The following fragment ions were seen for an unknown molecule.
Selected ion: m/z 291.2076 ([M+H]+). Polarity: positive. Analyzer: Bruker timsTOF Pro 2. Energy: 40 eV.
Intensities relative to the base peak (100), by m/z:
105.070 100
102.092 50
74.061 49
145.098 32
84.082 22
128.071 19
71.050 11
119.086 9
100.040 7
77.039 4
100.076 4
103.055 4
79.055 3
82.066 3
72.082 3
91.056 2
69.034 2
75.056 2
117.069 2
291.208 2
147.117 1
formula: C17H26N2O2
groups: urea, benzene ring
smiles: Cc1cccc(C(C)(C)CNC(=O)N(C)C2CCOC2)c1
